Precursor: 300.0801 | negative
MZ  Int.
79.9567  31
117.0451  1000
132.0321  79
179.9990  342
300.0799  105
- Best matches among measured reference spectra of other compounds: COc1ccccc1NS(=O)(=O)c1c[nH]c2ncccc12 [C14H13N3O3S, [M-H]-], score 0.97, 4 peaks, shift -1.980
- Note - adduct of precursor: [M-H]-
- Exact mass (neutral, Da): 301.0885
- Formulas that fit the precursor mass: C10H16ClN7S (-0.9 ppm), C13H17FNO4P (-1.8 ppm), C15H15N3O2S (-3.7 ppm), C13H9F2N7 (-4.6 ppm); 21 CHNOPSFCl formulas within 5 ppm
- Best-fit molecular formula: C15H15N3O2S
- Assign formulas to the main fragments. 179.9990 C7H4N2O2S-; 117.0451 C7H5N2-
- Any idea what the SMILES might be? Cc1ccc(C)c(NS(=O)(=O)c2c[nH]c3ncccc23)c1
- MS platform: Orbitrap ID-X
- Collision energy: NCE 30%
